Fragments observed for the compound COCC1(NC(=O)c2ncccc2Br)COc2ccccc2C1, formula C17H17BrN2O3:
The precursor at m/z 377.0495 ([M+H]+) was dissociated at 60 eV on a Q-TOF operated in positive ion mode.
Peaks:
* 76.019   5% C5H2N+
* 77.039   13% C6H5+
* 79.054   8% C6H7+
* 91.055   11% C7H7+
* 103.055   5% C8H7+
* 105.070   26% C8H9+
* 107.050   19% C7H7O+
* 115.055   25% C9H7+
* 117.071   11% C9H9+
* 127.055   4% C10H7+
* 131.049   52% C9H7O+
* 133.065   14% C9H9O+
* 145.065   26% C10H9O+
* 155.945   100% C5H3BrN+
* 173.955   5%
* 183.940   6% C6H3BrNO+
CCS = 173.9
